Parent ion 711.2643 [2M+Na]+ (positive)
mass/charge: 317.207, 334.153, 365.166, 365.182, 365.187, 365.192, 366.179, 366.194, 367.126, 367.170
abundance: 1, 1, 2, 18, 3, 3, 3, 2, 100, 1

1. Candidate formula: C18H20N2O5
2. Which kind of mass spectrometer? Bruker timsTOF Pro 2
3. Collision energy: 20 eV
4. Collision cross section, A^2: 270.6
